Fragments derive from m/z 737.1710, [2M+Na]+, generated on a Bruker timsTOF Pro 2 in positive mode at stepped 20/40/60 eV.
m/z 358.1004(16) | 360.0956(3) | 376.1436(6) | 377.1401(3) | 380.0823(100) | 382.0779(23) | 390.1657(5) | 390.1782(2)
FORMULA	C15H20ClN3O3S
PRECURSOR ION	C30H40Cl2N6NaO6S2+
SMILES	C1CC1N1CCN(C(=O)CN(C)S(C)(=O)=O)c2ccc(Cl)cc21
NAME	N-[2-(6-chloro-4-cyclopropyl-1,2,3,4-tetrahydroquinoxalin-1-yl)-2-oxoethyl]-N-methylmethanesulfonamide
